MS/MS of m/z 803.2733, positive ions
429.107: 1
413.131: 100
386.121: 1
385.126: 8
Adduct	[2M+Na]+
Formula	C18H17F3N6O
Precursor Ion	C36H34F6N12NaO2+
Instrument	Bruker timsTOF Pro 2
Collision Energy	20 eV
Ccs	263.2
